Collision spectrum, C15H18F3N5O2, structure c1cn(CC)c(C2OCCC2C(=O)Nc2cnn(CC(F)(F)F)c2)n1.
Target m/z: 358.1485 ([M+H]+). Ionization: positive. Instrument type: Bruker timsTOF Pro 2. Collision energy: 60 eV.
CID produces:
81.046:14 82.053:24 106.053:19 107.061:15 109.076:18 110.022:17 119.061:32 121.076:100 125.072:22 135.092:23 136.100:21 137.108:38 149.108:28 167.119:19 176.043:20 216.075:19
